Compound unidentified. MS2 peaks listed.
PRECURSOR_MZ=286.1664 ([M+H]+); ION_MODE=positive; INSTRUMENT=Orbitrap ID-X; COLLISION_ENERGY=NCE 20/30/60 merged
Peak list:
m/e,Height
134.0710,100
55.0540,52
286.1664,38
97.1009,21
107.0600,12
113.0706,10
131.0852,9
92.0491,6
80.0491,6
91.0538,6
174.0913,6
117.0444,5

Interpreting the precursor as [M+H]+ gives M = 286.1664 - 1.0073, i.e. 285.1591 Da.
The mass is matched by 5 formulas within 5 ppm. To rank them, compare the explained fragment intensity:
C15H19N5O +0.6 ppm, 100%
C12H20FN5O2 -3.4 ppm, 95%
C15H27NS2 +2.2 ppm, 39%
C7H21ClFN9 -0.4 ppm, 35%
Highest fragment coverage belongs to C15H19N5O, which deviates by +0.6 ppm and has RDBE 9.
Product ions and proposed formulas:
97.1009 C7H13+, loss of C8H7N5O
92.0491 C6H6N+, loss of C9H14N4O
91.0538 C7H7+, loss of C8H13N5O
80.0491 C5H6N+, loss of C10H14N4O
55.0540 C4H7+, loss of C11H13N5O
Fragment-to-structure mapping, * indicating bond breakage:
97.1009 *CC1CCCCC1
92.0491 *Nc1cccc(*)c1
Conclusion: 2-CYCLOHEXYL-N-[3-(1H-1,2,3,4-TETRAAZOL-1-YL)PHENYL]ACETAMIDE, C15H19N5O, O=C(CC1CCCCC1)Nc1cccc(-n2cnnn2)c1.
